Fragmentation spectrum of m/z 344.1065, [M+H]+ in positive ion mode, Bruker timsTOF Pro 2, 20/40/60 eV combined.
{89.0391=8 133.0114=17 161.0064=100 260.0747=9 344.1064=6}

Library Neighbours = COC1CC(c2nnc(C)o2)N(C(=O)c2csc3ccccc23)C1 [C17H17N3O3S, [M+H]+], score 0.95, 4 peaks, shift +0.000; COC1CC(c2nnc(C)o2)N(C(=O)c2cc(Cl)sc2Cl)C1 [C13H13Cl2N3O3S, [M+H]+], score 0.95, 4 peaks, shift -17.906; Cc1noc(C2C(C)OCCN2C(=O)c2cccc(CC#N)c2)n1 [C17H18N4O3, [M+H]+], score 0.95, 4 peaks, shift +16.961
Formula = C17H17N3O3S
Fragments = 260.0747 C14H14NO2S+; 161.0064 C9H5OS+; 133.0114 C8H5S+
Name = 2-[(2R,4S)-1-(1-benzothiophene-2-carbonyl)-4-methoxypyrrolidin-2-yl]-5-methyl-1,3,4-oxadiazole
Smiles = COC1CC(c2nnc(C)o2)N(C(=O)c2cc3ccccc3s2)C1
